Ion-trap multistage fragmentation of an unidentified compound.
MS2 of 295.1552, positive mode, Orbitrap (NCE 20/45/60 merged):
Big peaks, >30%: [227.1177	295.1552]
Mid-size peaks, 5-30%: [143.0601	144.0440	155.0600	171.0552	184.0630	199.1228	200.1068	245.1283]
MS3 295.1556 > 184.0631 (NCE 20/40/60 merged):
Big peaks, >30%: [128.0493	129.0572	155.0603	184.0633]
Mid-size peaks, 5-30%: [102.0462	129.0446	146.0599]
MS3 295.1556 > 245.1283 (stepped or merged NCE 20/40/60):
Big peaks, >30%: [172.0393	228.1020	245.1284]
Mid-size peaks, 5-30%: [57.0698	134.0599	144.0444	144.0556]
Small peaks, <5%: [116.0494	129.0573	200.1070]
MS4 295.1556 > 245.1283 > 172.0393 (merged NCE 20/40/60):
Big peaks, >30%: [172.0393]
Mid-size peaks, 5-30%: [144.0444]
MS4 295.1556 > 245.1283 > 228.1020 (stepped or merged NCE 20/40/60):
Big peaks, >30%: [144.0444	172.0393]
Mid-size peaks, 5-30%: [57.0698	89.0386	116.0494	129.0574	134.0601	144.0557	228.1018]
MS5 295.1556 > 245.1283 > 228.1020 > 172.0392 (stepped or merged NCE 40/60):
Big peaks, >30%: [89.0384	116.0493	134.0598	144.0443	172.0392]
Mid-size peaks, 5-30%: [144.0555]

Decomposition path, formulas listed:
C17H19N4O+ -(C6H11N2)-> C11H8N2O+
{"adduct": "[M+H-H2O]+", "formula": "C17H20N4O2", "smiles": "CC(C)Cn1ccc2c(OCC(=O)Nc3ccn[nH]3)cccc21"}
